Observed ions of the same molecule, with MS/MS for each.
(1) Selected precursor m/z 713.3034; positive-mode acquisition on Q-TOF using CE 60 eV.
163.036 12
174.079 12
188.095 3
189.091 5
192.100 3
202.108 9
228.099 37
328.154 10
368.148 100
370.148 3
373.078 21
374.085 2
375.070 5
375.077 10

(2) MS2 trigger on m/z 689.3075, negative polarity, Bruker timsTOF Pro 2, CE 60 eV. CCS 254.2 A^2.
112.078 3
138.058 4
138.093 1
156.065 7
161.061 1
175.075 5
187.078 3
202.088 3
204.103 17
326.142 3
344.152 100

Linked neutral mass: 345.1571 from 713.3034 as [2M+Na]+; 345.1574 from 689.3075 as [2M-H]-
Determine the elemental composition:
C19H23NO5
Fragment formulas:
from the [2M-H]- precursor, 344.152 C19H22NO5-; 326.142 C19H20NO4-; 204.103 C12H14NO2-; 202.088 C12H12NO2-; 138.058 C7H8NO2-
Structural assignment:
O=C(O)C1CCC(C(=O)N2CCCC2c2cccc3c2OCCO3)C1
Compound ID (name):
rac-(1R,3S)-3-[2-(2,3-dihydro-1,4-benzodioxin-5-yl)pyrrolidine-1-carbonyl]cyclopentane-1-carboxylic acid
